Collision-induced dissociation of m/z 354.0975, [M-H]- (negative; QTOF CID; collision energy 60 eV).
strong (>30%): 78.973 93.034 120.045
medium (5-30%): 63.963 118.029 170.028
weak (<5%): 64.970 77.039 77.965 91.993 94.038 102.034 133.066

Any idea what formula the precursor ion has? C17H18F2NO3S-. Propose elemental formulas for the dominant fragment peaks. 170.028 C7H8NO2S-, 93.034 C6H5O-, 78.973 HNO2S-, 63.963 O2S-. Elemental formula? C17H19F2NO3S. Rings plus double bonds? 8. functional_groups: sulfonamide, benzene ring. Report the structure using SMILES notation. c1ccc(C(CC)NS(=O)(=O)Cc2ccccc2)c(OC(F)F)c1.
